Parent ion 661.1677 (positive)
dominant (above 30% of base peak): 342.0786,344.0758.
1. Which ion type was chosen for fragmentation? [2M+Na]+
2. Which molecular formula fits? C16H15ClFN3O
3. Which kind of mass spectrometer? Bruker timsTOF Pro 2
4. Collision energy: 20/40/60 eV combined
5. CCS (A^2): 251.3
